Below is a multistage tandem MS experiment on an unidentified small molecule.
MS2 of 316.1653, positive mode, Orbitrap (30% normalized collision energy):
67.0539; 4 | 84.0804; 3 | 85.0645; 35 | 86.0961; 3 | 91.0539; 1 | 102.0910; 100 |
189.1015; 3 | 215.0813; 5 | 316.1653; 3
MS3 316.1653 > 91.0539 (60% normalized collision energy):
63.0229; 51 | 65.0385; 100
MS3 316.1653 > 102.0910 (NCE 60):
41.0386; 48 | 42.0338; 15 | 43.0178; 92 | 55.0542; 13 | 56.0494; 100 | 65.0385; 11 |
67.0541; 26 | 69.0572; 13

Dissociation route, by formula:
C17H22N3O3+ -(C12H10N2O2)-> C5H12NO+
Ion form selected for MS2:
[M+H]+
Suggest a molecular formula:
C17H21N3O3
Resolved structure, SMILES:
c12cc(NC(=O)NCC3CCCO3)cc3c1N(CC2)C(=O)CC3
